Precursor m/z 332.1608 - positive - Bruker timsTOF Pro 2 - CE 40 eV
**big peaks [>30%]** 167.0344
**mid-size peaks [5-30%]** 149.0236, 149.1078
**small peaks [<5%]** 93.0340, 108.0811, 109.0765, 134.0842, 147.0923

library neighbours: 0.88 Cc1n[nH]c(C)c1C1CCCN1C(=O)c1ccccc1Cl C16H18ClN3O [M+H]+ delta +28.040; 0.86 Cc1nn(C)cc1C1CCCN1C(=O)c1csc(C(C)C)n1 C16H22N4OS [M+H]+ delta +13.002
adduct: [M+H]+
candidate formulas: C17H21N3O4 (+1.0 ppm), C10H21N9O2S (-1.1 ppm), C15H23F2N3OS (+1.6 ppm), C12H22ClN7O2 (+3.5 ppm), C13H17N9O2 (+9.1 ppm); 45 CHNOPSFCl formulas within 10 ppm
formula: C17H21N3O4
precursor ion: C17H22N3O4+
smiles: CCc1oc(C(=O)N2CCCC2c2cnn(C)c2C)cc1C(=O)O
